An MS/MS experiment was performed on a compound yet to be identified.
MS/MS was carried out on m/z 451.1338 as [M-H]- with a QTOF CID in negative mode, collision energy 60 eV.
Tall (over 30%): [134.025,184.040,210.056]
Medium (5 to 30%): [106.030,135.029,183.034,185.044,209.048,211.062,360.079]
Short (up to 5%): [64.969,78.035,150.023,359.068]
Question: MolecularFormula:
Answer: C24H24N2O5S
Question: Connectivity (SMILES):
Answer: O(Cc1ccccc1)c1ccc(NC(=O)c2cccc(S(=O)(=O)N3CCOCC3)c2)cc1
